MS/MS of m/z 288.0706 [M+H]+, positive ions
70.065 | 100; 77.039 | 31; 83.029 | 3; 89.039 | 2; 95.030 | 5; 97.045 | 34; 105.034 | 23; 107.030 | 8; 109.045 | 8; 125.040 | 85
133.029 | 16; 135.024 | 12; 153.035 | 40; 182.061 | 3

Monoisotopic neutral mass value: 287.0628. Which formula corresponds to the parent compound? C12H14FNO4S. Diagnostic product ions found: 109.045 = fluorobenzyl; 105.034 = benzoyl; 77.039 = phenyl; 70.065 = pyrrolinium (proline/pyrrolidine immonium). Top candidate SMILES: Cc1cc(F)c(C(=O)O)cc1S(=O)(=O)N1CCCC1. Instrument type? Bruker timsTOF Pro 2. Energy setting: 40 eV. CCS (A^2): 160.0.
